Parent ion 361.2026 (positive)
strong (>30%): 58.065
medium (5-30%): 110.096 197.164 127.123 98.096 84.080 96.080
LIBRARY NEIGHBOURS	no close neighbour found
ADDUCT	[M+H]+
FORMULA	C19H25FN4O2
FRAGMENTS	197.164 C11H21N2O+, 127.123 C7H15N2+, 110.096 C7H12N+, 98.096 C6H12N+, 58.065 C3H8N+
GROUPS	amide, tertiary amine, benzene ring, piperidine, aryl fluoride
SMILES	CC(C)C(=O)NCC1CCCN(Cc2nc(-c3ccc(F)cc3)no2)C1
INSTRUMENT	Orbitrap ID-X
COLLISION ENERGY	NCE 60
